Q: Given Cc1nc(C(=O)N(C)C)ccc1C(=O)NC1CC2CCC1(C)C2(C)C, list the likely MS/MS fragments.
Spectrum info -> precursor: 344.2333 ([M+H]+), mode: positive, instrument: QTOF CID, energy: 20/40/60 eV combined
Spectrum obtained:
<mz_values>79.0548 81.0703 92.0500 95.0860 135.0557 137.1331 208.1085 271.1806 344.2344</mz_values>
<intensity_values>4 41 12 8 6 31 4 2 100</intensity_values>
<ion>"C6H7+" "C6H9+" "C6H6N+" "C7H11+" "C7H7N2O+" "C10H17+" "C10H14N3O2+" "C17H23N2O+" "C20H30N3O2+"</ion>
CCS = 195.4
